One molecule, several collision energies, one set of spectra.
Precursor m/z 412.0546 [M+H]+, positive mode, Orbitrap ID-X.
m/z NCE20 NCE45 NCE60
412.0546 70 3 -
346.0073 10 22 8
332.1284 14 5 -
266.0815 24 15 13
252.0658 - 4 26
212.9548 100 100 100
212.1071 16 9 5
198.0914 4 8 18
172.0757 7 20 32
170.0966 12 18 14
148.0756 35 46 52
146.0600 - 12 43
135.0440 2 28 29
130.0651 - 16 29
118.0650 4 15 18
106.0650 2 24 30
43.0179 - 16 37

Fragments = 346.0073 C16H13BrNO3+, 332.1284 C21H18NO3+, 266.0815 C16H12NO3+, 212.9548 C8H6BrO2+, 212.1071 C14H14NO+, 198.0914 C13H12NO+, 172.0757 C11H10NO+, 170.0966 C12H12N+
Formula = C21H18BrNO3
Name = GPR30 Agonist, G-1
Smiles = CC(=O)c1ccc2c(c1)C1C=CCC1C(c1cc3c(cc1Br)OCO3)N2
